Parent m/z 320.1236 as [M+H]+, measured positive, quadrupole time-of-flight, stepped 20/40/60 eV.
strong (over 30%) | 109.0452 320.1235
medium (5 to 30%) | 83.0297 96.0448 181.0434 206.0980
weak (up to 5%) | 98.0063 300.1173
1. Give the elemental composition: C16H18FN3OS
2. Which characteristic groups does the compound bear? amide, tertiary amine, benzene ring, pyrrolidine, thiazole, aryl fluoride
3. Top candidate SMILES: O=C(NCc1nccs1)C1CCN(Cc2ccc(F)cc2)C1
